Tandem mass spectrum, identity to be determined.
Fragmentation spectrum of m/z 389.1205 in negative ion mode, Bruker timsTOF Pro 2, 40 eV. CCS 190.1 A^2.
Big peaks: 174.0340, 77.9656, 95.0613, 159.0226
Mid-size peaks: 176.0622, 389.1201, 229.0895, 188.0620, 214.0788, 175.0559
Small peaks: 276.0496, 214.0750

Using [M-H]-, the arithmetic 389.1205 + 1.0073 gives 390.1278 Da for M.
Mass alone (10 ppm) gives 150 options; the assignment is C17H19FN6O2S, error +0.9 ppm, RDBE 11.
Fragments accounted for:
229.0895 C12H10FN4-, loss of C5H8N2O2S
174.0340 C5H8N3O2S-, loss of C12H10FN3
159.0226 C5H7N2O2S-, loss of C12H11FN4
95.0613 C5H7N2-, loss of C12H11FN4O2S
77.9656 NO2S-, loss of C17H18FN5
Each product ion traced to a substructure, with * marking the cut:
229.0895 *NC1CCc2nnc(-c3ccc(F)cc3)n2C1
174.0340 *NS(=O)(=O)c1cnn(CC)c1
159.0226 *S(=O)(=O)c1cnn(CC)c1
95.0613 *c1cnn(CC)c1
Everything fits CCn1cc(S(=O)(=O)NC2CCc3nnc(-c4ccc(F)cc4)n3C2)cn1, a C17H19FN6O2S molecule.
